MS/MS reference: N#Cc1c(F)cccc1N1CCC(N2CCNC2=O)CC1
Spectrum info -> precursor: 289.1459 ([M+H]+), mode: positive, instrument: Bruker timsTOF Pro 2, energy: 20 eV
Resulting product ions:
87.056  5 (C3H7N2O+), 149.051  7 (C8H6FN2+), 153.103  7 (C8H13N2O+), 186.072  3 (C12H9FN+), 203.099  100 (C12H12FN2+), 289.147  85 (C15H18FN4O+)
